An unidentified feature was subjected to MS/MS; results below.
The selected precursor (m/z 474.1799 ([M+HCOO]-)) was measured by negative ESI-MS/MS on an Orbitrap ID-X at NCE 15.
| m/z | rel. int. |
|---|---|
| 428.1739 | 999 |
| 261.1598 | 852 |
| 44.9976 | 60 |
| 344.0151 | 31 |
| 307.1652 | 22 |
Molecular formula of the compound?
C23H28ClN3O3
SMILES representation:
COc1cccc(CNC(=O)C2(C)CCN(C(=O)Nc3ccc(C)c(Cl)c3)CC2)c1
Assigned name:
N1-(3-CHLORO-4-METHYLPHENYL)-N4-[(3-METHOXYPHENYL)METHYL]-4-METHYLPIPERIDINE-1,4-DICARBOXAMIDE
